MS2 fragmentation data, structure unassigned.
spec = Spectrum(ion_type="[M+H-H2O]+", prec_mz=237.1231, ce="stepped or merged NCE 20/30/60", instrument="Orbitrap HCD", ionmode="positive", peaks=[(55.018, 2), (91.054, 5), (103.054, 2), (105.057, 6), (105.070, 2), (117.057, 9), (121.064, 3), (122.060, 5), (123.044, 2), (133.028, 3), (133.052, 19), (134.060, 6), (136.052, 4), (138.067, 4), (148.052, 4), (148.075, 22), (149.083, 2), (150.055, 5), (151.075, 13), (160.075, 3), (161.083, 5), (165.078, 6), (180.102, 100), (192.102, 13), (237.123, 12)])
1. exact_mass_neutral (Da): 254.1267
2. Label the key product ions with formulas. 192.102 C11H14NO2+, 180.102 C10H14NO2+, 165.078 C9H11NO2+, 151.075 C9H11O2+, 148.075 C9H10NO+, 134.060 C8H8NO+, 133.052 C8H7NO+, 117.057 C8H7N+
3. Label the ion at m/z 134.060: C8H8NO+
4. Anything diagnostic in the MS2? 91.054 = benzyl/tropylium
5. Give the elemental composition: C12H18N2O4
6. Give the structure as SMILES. COc1ccc(OC)c(C(O)CNC(=O)CN)c1
7. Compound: midodrine
